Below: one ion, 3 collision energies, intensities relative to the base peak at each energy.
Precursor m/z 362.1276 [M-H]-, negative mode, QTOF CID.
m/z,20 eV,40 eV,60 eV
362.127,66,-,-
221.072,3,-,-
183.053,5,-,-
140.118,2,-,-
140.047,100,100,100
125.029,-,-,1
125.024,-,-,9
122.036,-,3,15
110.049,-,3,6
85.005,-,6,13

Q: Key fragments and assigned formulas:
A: 140.047 C5H6N3O2-; 122.036 C5H4N3O-
Q: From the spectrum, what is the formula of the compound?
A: C16H18FN5O4
Q: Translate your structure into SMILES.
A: CCc1[nH]nc(C(=O)NCC(Cc2ccc(F)cc2)C(N)=O)c1[N+](=O)[O-]
